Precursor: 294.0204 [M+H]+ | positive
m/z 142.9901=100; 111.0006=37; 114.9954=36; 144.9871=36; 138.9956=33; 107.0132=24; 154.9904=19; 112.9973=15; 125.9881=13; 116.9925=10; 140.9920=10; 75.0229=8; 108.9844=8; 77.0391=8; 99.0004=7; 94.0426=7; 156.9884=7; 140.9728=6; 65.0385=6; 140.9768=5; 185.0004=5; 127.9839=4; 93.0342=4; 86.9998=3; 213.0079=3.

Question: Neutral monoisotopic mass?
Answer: 293.0125
Question: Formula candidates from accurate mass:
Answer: C9H4FN7O2S (0.0 ppm), C13H5F2NO5 (-1.6 ppm), C10H12ClNO5S (+2.2 ppm), C7H9FN5O3PS (-5.6 ppm), C8H9ClFN5O2S (-6.2 ppm); 56 CHNOPSFCl formulas within 10 ppm
Question: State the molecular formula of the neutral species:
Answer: C10H12ClNO5S
Question: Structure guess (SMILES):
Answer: CCNS(=O)(=O)c1ccc(OCC(=O)O)c(Cl)c1
Question: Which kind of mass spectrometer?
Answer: Bruker timsTOF Pro 2
Question: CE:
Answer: 40 eV
Question: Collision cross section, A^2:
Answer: 164.5
